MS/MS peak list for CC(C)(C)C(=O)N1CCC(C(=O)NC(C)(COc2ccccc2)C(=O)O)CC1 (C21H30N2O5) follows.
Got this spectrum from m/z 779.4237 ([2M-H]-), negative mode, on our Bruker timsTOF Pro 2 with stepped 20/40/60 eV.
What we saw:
> 30 % at m/z 251.177 389.209.
5–30 % at m/z 93.034.
≤ 5 % at m/z 100.076.
